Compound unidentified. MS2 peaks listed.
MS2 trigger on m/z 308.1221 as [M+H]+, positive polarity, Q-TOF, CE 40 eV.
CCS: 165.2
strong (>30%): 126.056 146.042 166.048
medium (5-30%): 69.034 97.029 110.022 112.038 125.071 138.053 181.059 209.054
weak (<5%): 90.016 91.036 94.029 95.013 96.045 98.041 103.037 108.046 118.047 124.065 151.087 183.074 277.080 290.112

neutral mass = 307.1144
precursor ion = C12H17F3N3O3+
formula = C12H16F3N3O3
rdbe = 5
groups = amide; lactam; trifluoromethyl
smiles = CNC(=O)C1(C(=O)NC2CCN(CC(F)(F)F)C2=O)CC1
